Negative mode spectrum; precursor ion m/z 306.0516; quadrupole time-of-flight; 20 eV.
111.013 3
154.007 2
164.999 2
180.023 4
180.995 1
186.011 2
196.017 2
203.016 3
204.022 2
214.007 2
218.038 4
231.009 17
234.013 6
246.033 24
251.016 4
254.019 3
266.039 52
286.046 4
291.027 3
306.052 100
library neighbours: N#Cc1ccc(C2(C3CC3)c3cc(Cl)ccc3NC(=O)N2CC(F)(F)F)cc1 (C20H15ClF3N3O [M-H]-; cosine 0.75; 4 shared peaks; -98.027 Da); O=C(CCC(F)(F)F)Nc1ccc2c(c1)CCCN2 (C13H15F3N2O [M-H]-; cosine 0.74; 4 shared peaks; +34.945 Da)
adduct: [M-H]-
formula: C13H13ClF3NO2
smiles: FC(F)(F)C1CC1C(=O)NCc1ccc(Cl)cc1OC
